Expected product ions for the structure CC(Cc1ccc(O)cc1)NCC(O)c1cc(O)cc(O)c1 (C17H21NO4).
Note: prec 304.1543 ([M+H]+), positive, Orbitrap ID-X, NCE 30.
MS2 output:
TALL: 135.0804 [C9H11O+]	107.0490 [C7H7O+] | MEDIUM: 152.0706 [C8H10NO2+] | SHORT: 286.1448 [C17H20NO3+]
